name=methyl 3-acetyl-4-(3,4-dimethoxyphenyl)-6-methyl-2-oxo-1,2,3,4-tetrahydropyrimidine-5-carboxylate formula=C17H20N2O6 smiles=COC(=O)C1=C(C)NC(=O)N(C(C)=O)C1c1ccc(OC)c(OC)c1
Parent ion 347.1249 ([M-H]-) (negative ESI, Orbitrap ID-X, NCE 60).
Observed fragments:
Strong (over 30%): [58.029 [C2H4NO-], 41.998 [CNO-]]
Medium (5 to 30%): [243.040, 232.061 [C12H10NO4-], 149.060 [C9H9O2-]]
Weak (up to 5%): [177.055 [C10H9O3-], 163.039, 134.037 [C8H6O2-]]
